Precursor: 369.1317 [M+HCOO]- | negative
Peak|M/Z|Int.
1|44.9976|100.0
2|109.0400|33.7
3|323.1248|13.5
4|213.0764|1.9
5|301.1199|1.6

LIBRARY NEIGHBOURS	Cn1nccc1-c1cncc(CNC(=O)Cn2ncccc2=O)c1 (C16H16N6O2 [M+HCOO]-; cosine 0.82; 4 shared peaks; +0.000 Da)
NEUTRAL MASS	324.1335
CANDIDATE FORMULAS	C16H16N6O2 (+0.1 ppm), C13H25O7P (-0.9 ppm), C15H26ClFO2S (+2.7 ppm), C15H29ClOS2 (-4.1 ppm), C15H20N2O6 (+4.2 ppm); 27 CHNOPSFCl formulas within 5 ppm
FORMULA	C16H16N6O2
FRAGMENTS	323.1248 C16H15N6O2-; 109.0400 C5H5N2O-
SMILES	c1cnn(CC(=O)NCc2ccnc(-c3cnn(C)c3)c2)c(=O)c1
INSTRUMENT	Orbitrap ID-X
COLLISION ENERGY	NCE 20%
